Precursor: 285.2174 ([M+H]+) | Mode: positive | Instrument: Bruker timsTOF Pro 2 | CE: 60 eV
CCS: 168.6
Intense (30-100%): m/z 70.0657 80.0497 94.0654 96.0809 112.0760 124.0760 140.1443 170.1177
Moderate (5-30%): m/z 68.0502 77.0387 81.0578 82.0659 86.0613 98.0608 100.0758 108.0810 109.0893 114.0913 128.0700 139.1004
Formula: C15H28N2O3
Groups: lactam, alcohol, tertiary amine, morpholine
Smiles: CC(C)(C)CN1CCCC(N2CCOCC2CO)C1=O
Name: 1-(2,2-dimethylpropyl)-3-[3-(hydroxymethyl)morpholin-4-yl]piperidin-2-one
